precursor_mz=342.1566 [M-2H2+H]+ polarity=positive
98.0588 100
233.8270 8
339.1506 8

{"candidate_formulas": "C17H23N5O3 (+1.5 ppm), C15H25F2N5S (+2.2 ppm), C14H27N5O3S (-8.2 ppm), C15H22F3N5O (+8.6 ppm); 37 CHNOPSFCl formulas within 10 ppm", "formula": "C17H23N5O3", "fragments": "98.0588 C5H8NO+", "rdbe": "9", "groups": "amide; pyridine; morpholine", "smiles": "CC(C)(C)c1n[nH]c(C2CN(C(=O)Cn3ccccc3=O)CCO2)n1", "instrument": "Bruker timsTOF Pro 2", "collision_energy": "60 eV", "ccs": "186.4"}
